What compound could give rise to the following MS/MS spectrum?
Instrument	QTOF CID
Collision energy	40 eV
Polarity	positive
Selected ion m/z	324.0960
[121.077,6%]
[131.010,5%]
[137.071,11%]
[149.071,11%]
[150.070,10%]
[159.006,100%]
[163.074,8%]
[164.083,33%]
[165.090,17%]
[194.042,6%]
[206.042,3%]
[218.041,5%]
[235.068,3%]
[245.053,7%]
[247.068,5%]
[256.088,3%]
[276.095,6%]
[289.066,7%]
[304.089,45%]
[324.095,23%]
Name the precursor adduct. [M+H]+. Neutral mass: 323.0882. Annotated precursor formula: C15H13F3N3O2+. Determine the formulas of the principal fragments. 304.089 C15H12F2N3O2+, 159.006 C7H2F3O+, 149.071 C8H9N2O+. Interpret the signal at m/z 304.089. C15H12F2N3O2+. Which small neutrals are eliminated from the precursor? FH (hydrogen fluoride) to 304.089. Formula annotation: C15H12F3N3O2. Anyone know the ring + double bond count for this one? 10. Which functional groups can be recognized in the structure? amide; benzene ring; aryl fluoride. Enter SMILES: c1cc(F)c(C(=O)N2CCc3nn(C)c(=O)cc3C2)c(F)c1F.
